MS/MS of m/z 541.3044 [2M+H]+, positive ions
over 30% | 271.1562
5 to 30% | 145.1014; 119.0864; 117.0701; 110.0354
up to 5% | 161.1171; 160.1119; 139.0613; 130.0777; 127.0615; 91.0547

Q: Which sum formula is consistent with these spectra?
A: C15H18N4O
Q: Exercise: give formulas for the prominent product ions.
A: 271.1562 C15H19N4O+, 145.1014 C11H13+, 119.0864 C9H11+, 117.0701 C9H9+, 110.0354 C4H4N3O+
Q: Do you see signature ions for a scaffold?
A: 91.0547 = benzyl/tropylium
Q: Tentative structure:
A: c12ccccc1CCN(C(=O)c1ncn(C)n1)CCC2
Q: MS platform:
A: Bruker timsTOF Pro 2
Q: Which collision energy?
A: 60 eV
Q: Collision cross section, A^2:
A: 226.1
